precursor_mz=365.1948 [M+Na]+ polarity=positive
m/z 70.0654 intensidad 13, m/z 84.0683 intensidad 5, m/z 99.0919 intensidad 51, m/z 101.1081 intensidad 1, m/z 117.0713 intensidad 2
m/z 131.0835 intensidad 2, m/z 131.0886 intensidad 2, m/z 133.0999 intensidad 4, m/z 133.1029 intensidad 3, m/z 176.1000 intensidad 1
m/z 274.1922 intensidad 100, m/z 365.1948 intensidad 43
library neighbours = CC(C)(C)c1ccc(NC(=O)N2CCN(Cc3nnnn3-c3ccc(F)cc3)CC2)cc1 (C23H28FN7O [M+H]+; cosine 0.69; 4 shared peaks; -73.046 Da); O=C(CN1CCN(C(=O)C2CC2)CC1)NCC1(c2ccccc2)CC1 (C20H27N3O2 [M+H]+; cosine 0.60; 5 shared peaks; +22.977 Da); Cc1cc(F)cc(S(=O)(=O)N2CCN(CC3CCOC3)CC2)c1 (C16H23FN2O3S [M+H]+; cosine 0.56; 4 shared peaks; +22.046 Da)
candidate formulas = C19H26N4O2 (0.0 ppm), C13H32Cl2N6 (-2.8 ppm), C11H27FN6O5 (+8.4 ppm); 32 CHNOPSFCl formulas within 10 ppm
formula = C19H26N4O2
precursor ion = C19H26N4NaO2+
fragments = 274.1922 C16H24N3O+; 133.1029 C10H13+; 99.0919 C5H11N2+; 84.0683 C4H8N2+; 70.0654 C4H8N+
smiles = O=C(NCCc1cc(C)cc(C)c1)N1CCN(Cc2ccon2)CC1
instrument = Bruker timsTOF Pro 2
collision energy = stepped 20/40/60 eV
ccs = 172.9
